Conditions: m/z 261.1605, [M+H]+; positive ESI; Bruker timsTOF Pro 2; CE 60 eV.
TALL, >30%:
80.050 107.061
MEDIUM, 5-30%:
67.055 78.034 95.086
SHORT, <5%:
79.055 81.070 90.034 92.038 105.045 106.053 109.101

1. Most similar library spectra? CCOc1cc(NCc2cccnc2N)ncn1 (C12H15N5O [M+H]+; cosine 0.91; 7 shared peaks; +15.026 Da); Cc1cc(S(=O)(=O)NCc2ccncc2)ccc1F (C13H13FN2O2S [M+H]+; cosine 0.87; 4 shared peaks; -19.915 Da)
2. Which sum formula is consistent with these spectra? C15H20N2O2
3. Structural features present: amide; alcohol; pyridine
4. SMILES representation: O=C(CC1CC2CCC1C2)Nc1ncccc1CO
